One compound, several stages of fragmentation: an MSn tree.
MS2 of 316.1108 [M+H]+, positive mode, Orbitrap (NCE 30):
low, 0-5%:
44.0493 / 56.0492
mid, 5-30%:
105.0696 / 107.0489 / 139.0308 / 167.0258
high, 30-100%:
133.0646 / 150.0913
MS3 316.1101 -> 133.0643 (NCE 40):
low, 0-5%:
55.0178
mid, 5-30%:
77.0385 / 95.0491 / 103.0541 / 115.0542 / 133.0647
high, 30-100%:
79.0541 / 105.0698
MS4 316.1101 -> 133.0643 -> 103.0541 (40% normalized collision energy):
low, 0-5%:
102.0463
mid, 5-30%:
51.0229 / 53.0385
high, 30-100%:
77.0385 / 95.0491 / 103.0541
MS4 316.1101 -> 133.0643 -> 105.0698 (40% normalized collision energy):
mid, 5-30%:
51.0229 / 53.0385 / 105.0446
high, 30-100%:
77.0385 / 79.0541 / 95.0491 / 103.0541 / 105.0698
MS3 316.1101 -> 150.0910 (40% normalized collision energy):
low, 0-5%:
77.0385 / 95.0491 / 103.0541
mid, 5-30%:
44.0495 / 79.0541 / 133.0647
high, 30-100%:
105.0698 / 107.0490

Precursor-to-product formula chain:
C18H19ClNO2+ -(C9H10ClNO)-> C9H9O+ -(CH2O)-> C8H7+
C18H19ClNO2+ -(C9H10ClNO)-> C9H9O+ -(CO)-> C8H9+
C18H19ClNO2+ -(C9H7ClO)-> C9H12NO+
Neutral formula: C18H18ClNO2. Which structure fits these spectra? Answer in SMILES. O=C(CCc1cccc(Cl)c1)NCC1COc2ccccc21.
